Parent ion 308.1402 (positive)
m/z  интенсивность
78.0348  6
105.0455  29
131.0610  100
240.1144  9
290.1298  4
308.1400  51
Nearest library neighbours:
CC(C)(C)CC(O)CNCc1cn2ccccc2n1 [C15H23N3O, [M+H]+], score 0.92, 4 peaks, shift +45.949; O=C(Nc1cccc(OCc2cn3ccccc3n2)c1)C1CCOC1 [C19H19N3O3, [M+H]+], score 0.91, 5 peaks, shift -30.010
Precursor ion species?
[M+H]+
Monoisotopic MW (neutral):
307.1321
Which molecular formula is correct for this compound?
C18H17N3O2
Can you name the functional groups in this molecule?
amide, benzene ring, pyridine, imidazole
What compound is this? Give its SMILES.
O=C(Nc1cccc(OCc2cn3ccccc3n2)c1)C1CC1
Molecule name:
N-[3-({imidazo[1,2-a]pyridin-2-yl}methoxy)phenyl]cyclopropanecarboxamide
Instrument:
Bruker timsTOF Pro 2
Which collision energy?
20/40/60 eV combined
CCS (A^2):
169.4
